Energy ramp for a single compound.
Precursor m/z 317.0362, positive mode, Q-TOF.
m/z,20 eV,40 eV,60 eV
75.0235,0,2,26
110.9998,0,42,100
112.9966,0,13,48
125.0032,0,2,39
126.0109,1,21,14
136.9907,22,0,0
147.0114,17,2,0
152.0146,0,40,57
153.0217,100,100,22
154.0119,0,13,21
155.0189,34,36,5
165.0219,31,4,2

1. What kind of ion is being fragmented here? [M+H]+
2. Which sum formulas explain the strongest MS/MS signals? 152.0146 C10H2NO+, 110.9998 C6H4Cl+, 75.0235 C6H3+
3. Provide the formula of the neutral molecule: C12H13ClN2O4S
4. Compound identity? 2-{1-[3-(4-chlorophenyl)-1,2,4-oxadiazol-5-yl]ethanesulfonyl}ethan-1-ol
5. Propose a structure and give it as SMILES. CC(c1nc(-c2ccc(Cl)cc2)no1)S(=O)(=O)CCO
